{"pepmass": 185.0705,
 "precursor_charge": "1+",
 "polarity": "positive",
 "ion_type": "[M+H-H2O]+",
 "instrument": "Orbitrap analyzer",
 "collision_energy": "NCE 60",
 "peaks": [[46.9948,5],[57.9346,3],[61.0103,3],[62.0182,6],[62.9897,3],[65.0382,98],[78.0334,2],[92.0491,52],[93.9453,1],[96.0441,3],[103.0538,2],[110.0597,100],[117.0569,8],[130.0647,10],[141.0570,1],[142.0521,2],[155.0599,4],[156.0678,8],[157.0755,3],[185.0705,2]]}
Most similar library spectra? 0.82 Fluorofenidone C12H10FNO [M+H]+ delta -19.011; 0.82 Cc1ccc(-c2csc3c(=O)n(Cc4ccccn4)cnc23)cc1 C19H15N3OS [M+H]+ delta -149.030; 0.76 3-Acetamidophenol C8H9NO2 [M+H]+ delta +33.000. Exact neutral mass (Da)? 202.0742. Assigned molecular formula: C11H10N2O2. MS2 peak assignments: 157.0755 C10H9N2+, 156.0678 C10H8N2+, 155.0599 C10H7N2+, 110.0597 C6H8NO+, 92.0491 C6H6N+, 65.0382 C5H5+. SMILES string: O=C(O)c1cccn1Cc1ccccn1.
